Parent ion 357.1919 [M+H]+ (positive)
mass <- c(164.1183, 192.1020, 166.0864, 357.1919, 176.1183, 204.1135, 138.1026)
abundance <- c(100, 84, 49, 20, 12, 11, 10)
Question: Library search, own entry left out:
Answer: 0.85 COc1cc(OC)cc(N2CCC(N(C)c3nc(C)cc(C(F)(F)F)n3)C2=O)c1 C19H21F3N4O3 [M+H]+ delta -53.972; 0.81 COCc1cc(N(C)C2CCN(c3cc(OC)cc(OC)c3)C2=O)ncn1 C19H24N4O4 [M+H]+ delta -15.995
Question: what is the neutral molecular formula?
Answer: C19H24N4O3
Question: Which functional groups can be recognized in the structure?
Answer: lactam, methoxy, benzene ring, pyrimidine
Question: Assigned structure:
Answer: COc1cc(OC)cc(N2CCC(N(C)c3nc(C)cc(C)n3)C2=O)c1
Question: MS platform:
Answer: Orbitrap ID-X
Question: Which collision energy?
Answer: 30% (normalized)
